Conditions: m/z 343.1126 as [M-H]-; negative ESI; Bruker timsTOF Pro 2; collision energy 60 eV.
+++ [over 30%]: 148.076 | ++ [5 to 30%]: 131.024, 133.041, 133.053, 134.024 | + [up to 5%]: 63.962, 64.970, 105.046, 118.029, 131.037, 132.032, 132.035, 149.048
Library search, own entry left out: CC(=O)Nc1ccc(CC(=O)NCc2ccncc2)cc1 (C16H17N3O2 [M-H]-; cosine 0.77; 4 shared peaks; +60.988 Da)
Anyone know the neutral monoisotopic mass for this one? 344.1195
Formulas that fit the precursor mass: C18H20N2O3S (+1.2 ppm), C9H21ClN6O6 (-3.6 ppm), C15H21ClF4O2 (+9.5 ppm); 81 CHNOPSFCl formulas within 10 ppm
Which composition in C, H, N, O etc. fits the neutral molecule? C18H20N2O3S
Resolved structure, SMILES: CC(=O)N(C)c1ccc(S(=O)(=O)NC2CC2c2ccccc2)cc1
Compound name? N-methyl-N-{4-[(2-phenylcyclopropyl)sulfamoyl]phenyl}acetamide
